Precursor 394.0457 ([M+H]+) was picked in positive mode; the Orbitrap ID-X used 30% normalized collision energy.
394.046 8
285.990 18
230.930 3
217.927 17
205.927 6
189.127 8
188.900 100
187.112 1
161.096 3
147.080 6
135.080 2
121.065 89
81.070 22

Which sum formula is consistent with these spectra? C18H20BrNO2S. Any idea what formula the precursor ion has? C18H21BrNO2S+. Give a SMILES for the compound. COc1ccc(C2CCCCN(C(=O)c3cc(Br)cs3)C2)cc1.
